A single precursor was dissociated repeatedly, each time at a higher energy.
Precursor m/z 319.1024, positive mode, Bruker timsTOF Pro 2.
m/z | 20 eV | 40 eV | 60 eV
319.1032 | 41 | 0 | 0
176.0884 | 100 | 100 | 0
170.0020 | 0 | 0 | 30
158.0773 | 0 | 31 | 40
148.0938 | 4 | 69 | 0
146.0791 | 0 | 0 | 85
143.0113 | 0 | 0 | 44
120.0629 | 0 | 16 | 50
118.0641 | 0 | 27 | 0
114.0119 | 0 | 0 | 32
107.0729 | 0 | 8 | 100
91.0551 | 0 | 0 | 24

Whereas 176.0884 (C8H12F2NO+) is the most intense fragment under gentle conditions, 107.0729 (C7H9N+) prevails under harsh ones.
adduct	[M+H]+
formula	C14H17ClF2N2O2
name	N-(3-chloro-2-hydroxyphenyl)-1-(2,2-difluoroethyl)piperidine-4-carboxamide
smiles	C1CN(CC(F)F)CCC1C(=O)Nc1cccc(Cl)c1O
